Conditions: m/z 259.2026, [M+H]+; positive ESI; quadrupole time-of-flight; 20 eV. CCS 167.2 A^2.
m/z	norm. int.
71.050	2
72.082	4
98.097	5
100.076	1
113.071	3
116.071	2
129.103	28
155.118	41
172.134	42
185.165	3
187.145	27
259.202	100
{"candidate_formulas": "C13H26N2O3 (+3.8 ppm), C11H23FN6 (-5.8 ppm)", "formula": "C13H26N2O3", "fragments": "187.145 C9H19N2O2+, 172.134 C9H18NO2+, 155.118 C8H15N2O+, 129.103 C6H13N2O+, 113.071 C5H9N2O+, 98.097 C6H12N+, 72.082 C4H10N+", "groups": "amide; methoxy; tertiary amine; morpholine", "smiles": "COCC1CN(CC(=O)NC(C)C)CC(C)(C)O1"}
